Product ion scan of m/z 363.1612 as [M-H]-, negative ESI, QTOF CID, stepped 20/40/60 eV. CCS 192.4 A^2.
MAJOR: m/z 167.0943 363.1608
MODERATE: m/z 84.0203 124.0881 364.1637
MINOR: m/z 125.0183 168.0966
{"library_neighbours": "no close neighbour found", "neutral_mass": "364.1681", "candidate_formulas": "C10H23F3N6O5 (+0.8 ppm), C16H24N6O2S (+0.9 ppm), C13H25FN6O3S (-2.2 ppm), C13H22F6N4O (-3.6 ppm), C11H24F4N6OS (+4.5 ppm); 72 CHNOPSFCl formulas within 10 ppm", "formula": "C16H24N6O2S", "groups": "urea; piperidine; thiazole", "smiles": "Cc1nc(CC(C)C)c(NC(=O)N2CCC(n3cn[nH]c3=O)CC2)s1"}
